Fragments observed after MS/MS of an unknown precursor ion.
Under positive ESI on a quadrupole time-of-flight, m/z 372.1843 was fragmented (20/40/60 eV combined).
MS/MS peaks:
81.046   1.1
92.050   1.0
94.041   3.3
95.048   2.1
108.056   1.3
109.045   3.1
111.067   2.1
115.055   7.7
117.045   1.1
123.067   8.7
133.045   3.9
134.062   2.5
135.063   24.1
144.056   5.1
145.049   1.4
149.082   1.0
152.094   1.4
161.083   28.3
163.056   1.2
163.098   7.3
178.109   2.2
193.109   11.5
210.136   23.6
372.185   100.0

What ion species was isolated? [M+H]+. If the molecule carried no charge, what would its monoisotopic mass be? 371.1758. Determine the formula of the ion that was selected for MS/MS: C19H23FN5O2+. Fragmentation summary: 210.136 C9H16N5O+; 163.098 C8H11N4+; 161.083 C8H9N4+; 144.056 C8H6N3+; 135.063 C9H8F+; 133.045 C9H6F+; 109.045 C7H6F+. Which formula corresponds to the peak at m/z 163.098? C8H11N4+. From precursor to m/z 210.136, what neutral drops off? C10H7FO. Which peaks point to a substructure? 109.045 = fluorobenzyl. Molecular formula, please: C19H22FN5O2. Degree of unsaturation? 11. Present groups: amide, methoxy, aniline nitrogen, benzene ring, pyrrolidine, pyrimidine, aryl fluoride. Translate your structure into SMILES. N(C(=O)CC=Cc1ccccc1F)C1CN(c2ccnc(N)n2)CC1OC. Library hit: rac-N-[(3R,4S)-1-(2-aminopyrimidin-4-yl)-4-methoxypyrrolidin-3-yl]-4-(2-fluorophenyl)but-3-enamide.
